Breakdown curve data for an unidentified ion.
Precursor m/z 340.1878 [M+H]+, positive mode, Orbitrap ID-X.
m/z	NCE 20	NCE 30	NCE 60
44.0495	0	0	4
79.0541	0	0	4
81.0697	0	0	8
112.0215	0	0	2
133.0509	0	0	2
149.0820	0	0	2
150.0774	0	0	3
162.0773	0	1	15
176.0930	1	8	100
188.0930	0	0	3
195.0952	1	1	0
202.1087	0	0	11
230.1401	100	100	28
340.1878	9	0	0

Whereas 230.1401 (C12H16N5+) is the most intense fragment under gentle conditions, 176.0930 (C8H10N5+) prevails under harsh ones.
Top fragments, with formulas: 230.1401 C12H16N5+; 202.1087 C10H12N5+; 176.0930 C8H10N5+; 162.0773 C7H8N5+. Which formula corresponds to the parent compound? C17H21N7O. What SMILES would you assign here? Cc1cnc(OCC2CCCN(c3ncnc4c3cnn4C)C2)nc1.
